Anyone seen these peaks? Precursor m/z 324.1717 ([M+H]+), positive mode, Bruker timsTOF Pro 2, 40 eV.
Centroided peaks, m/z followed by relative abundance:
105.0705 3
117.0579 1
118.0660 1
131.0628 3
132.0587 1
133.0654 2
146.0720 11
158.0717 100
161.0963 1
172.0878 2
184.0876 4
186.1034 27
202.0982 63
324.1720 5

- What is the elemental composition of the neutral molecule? C19H21N3O2
- Resolved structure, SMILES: C(Oc1cccc(CC)c1)C(O)Cn1nccc1-c1cccnc1
- Which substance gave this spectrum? 1-(3-ethylphenoxy)-3-[5-(pyridin-3-yl)-1H-pyrazol-1-yl]propan-2-ol
